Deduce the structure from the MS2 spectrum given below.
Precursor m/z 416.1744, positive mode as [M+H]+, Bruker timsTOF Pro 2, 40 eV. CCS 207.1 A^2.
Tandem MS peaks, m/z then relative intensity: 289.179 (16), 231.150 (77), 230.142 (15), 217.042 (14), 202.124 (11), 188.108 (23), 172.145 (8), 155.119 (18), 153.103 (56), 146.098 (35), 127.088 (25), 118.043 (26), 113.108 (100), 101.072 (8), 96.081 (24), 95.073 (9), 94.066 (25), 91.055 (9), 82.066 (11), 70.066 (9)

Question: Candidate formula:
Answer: C22H26ClN3O3
Question: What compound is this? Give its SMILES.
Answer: CNC(=O)CN1CCC(NC(=O)C(Oc2ccc(Cl)cc2)c2ccccc2)CC1
